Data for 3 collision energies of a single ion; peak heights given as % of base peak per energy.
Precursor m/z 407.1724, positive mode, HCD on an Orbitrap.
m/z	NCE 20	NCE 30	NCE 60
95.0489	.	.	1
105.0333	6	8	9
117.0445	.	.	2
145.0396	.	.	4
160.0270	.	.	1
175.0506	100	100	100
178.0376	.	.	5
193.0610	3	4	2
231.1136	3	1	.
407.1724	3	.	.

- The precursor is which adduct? [M+H]+
- Proposed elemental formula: C22H22N4O4
- What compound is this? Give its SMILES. COc1ccnc2[nH]cc(C(=O)C(=O)N3CCN(C(=O)c4ccccc4)CC3C)c12
